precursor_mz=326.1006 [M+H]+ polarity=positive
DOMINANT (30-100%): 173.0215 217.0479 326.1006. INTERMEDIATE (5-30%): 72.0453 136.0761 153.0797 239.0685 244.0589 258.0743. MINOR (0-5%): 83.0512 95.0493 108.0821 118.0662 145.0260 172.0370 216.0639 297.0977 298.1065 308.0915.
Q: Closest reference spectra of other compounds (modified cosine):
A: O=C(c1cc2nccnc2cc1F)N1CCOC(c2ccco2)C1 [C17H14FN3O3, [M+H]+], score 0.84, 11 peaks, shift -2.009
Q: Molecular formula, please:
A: C16H14F3NO3
Q: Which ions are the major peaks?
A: 258.0743 C12H11F3NO2+, 217.0479 C10H8F3O2+, 173.0215 C8H4F3O+, 136.0761 C8H10NO+, 72.0453 C3H6NO+
Q: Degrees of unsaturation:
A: 9
Q: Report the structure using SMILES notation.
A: O=C(c1cccc(C(F)(F)F)c1)N1CCOC(c2ccco2)C1
Q: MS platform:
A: Bruker timsTOF Pro 2
Q: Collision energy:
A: 20 eV
Q: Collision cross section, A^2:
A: 167.7
